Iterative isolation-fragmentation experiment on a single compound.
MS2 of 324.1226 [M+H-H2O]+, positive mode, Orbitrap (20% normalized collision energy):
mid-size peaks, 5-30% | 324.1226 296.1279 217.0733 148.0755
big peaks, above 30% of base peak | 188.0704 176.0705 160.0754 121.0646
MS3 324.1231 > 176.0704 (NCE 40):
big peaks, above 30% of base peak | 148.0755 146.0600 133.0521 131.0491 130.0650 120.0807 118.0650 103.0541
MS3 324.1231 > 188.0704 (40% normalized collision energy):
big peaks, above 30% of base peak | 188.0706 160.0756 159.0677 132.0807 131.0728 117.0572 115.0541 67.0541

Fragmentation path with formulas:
C19H18NO4+ -(C9H8O2)-> C10H10NO2+
C19H18NO4+ -(C8H8O2)-> C11H10NO2+
Q: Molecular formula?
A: C19H19NO5
Q: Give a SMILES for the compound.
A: Cc1ccccc1OCC(=O)NCC(O)(c1ccoc1)c1ccco1
